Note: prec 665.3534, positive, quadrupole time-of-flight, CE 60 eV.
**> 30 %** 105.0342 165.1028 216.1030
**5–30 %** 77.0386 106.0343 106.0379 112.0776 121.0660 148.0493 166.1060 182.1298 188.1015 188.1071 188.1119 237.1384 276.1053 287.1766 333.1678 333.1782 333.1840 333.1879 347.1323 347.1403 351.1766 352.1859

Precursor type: [2M+H]+. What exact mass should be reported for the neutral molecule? 332.1736. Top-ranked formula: C18H24N2O4. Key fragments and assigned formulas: 216.1030 C13H14NO2+, 165.1028 C9H13N2O+, 121.0660 C8H9O+, 112.0776 C6H10NO+, 105.0342 C7H5O+. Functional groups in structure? carboxylic acid; amide; benzene ring; piperidine. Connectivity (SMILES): CC(C)C(NC(=O)C1CCN(C(=O)c2ccccc2)CC1)C(=O)O. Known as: (2R)-2-[(1-benzoylpiperidin-4-yl)formamido]-3-methylbutanoic acid.
